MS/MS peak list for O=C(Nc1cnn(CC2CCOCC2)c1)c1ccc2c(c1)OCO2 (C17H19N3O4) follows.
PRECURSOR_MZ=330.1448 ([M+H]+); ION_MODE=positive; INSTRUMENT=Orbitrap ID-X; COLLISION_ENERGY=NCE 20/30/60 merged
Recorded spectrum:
mz,intensity,formula
330.144,100,C17H20N3O4+
232.072,15,C11H10N3O3+
149.023,38,C8H5O3+
99.080,73,C6H11O+
81.069,13,C6H9+
79.054,8,C6H7+
69.070,19,C5H9+
43.018,7,C2H3O+
